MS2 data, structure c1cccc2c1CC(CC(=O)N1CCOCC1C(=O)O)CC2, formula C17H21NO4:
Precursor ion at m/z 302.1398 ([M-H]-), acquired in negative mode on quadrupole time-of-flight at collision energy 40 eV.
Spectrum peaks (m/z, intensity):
> 30 %: 189.0921
5–30 %: 130.0508 171.0814
Collision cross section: 177.4
